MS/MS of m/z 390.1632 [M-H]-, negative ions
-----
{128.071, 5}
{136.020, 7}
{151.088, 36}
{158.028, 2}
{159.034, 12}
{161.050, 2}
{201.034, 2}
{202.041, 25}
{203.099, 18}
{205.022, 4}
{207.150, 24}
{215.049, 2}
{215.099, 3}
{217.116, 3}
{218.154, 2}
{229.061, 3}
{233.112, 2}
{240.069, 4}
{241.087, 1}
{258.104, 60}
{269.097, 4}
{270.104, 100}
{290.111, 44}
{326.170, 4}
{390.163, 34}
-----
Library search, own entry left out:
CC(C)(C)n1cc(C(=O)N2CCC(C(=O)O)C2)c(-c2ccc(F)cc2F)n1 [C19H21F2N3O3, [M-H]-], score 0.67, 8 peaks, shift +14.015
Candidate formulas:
C20H23F2N3O3 (-0.7 ppm), C11H19F6N9 (+9.5 ppm), C15H21F4N7O (-10.0 ppm); 98 CHNOPSFCl formulas within 10 ppm
What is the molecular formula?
C20H23F2N3O3
Product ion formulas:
290.111 C15H14F2N3O-, 258.104 C14H13FN3O-, 203.099 C12H12FN2-, 151.088 C8H11N2O-, 128.071 C6H10NO2-
Annotation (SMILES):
CC(C)(C)n1cc(C(=O)N2CCC(C(=O)O)CC2)c(-c2ccc(F)cc2F)n1
Instrument:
Bruker timsTOF Pro 2
CE:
40 eV
CCS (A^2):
205.6
